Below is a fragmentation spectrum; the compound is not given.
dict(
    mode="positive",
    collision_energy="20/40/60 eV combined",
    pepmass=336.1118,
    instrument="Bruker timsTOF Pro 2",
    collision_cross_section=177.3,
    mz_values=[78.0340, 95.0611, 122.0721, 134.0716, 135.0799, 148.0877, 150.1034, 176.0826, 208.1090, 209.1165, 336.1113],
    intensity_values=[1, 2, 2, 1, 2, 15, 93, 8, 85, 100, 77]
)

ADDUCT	[M+H]+
FORMULA	C16H18ClN3O3
GROUPS	ester; methoxy; benzene ring; aryl chloride
SMILES	COC(=O)C1CCc2nnc(C(C)Oc3cccc(Cl)c3)n2C1
